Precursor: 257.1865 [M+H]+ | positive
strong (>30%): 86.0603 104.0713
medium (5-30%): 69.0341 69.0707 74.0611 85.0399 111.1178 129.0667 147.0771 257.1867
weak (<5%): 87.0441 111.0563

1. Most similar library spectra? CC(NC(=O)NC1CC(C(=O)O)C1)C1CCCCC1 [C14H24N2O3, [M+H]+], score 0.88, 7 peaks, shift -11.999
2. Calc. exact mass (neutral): 256.1787
3. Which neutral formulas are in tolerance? C13H24N2O3 (+2.1 ppm), C11H21FN6 (-7.6 ppm), C13H24F4 (-8.5 ppm)
4. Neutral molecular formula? C13H24N2O3
5. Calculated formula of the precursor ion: C13H25N2O3+
6. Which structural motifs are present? alcohol, urea
7. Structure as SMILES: O=C(NCC1CCCCCC1)NC1COCC1O
8. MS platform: Bruker timsTOF Pro 2
9. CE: 40 eV
